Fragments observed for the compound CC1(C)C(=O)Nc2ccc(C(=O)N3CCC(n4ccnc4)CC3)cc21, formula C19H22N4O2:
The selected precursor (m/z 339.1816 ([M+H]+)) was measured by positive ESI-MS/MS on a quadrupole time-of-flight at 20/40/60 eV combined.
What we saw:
M/Z, Relative, label
339.182, 0.37, C19H23N4O2+
271.145, 0.03, C16H19N2O2+
188.071, 1.00, C11H10NO2+
173.048, 0.06, 
160.077, 0.22, C10H10NO+
145.053, 0.05, 
132.082, 0.04, C9H10N+
117.058, 0.07, C8H7N+
CCS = 195.3
